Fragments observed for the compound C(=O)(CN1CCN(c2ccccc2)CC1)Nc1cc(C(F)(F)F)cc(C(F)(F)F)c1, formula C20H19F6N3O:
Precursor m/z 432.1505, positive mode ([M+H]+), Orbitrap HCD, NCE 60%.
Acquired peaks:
56.049, 4; 70.065, 100; 72.044, 4; 104.049, 17; 120.080, 15; 132.080, 66; 160.099, 24; 175.123, 23
